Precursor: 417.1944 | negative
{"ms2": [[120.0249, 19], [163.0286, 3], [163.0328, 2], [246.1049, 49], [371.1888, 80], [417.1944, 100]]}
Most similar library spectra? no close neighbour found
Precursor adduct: [M+HCOO]-
What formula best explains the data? C20H25FN4O2
What's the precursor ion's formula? C21H26FN4O4-
From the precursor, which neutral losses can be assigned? CH2O2 (formic acid from the adduct) to 371.1888
Sum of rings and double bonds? 10
What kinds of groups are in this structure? amide; nitrile; urea; benzene ring; piperidine; aryl fluoride
Proposed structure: N#Cc1cc(C(=O)N2CCC(NC(=O)NC3CCCCC3)CC2)ccc1F
Instrument: Bruker timsTOF Pro 2
Which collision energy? 20/40/60 eV combined
CCS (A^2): 207.9
